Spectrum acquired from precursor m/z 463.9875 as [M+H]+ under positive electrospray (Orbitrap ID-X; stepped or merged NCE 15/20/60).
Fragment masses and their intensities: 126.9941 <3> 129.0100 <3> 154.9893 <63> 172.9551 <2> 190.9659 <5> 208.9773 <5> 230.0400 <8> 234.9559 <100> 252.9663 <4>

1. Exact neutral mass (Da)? 462.9811
2. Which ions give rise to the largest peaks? 234.9559 C7H5ClO5P+; 230.0400 C8H6F6N+; 154.9893 C6H4O3P+
3. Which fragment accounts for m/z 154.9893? C6H4O3P+
4. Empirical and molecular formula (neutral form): C15H9ClF6NO5P
5. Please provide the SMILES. C(F)(F)(F)c1cc(NC(=O)c2cc(Cl)ccc2OP(=O)(O)O)cc(C(F)(F)F)c1
